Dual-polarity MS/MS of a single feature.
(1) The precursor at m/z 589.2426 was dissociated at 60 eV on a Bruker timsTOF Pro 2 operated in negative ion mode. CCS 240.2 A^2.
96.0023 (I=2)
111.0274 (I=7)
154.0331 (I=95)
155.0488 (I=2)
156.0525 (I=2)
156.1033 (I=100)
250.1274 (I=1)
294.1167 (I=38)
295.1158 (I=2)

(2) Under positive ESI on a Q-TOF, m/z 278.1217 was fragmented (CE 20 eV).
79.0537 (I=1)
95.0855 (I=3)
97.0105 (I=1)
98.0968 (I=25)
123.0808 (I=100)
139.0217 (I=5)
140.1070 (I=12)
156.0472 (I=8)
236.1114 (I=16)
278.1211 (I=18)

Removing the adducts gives 295.1249 from 589.2426 as [2M-H]-; 295.1250 from 278.1217 as [M+H-H2O]+.
1. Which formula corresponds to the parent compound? C15H21NO3S
2. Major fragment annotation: from the [2M-H]- precursor, 294.1167 C15H20NO3S-, 156.1033 C8H14NO2-, 154.0331 C7H8NOS-, 111.0274 C6H7S-
3. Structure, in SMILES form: O=C(O)CC1(NC(=O)CCc2ccsc2)CCCCC1
